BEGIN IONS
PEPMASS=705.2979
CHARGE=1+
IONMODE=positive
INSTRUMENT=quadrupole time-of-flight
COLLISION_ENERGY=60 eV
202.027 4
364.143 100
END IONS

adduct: [2M+Na]+
formula: C19H20FN3O2
precursor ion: C38H40F2N6NaO4+
fragments: 364.143 C19H20FN3NaO2+; 202.027 C9H6FNNaO2+
smiles: CN1CCN(C(=O)CNC(=O)c2ccccc2F)Cc2ccccc21
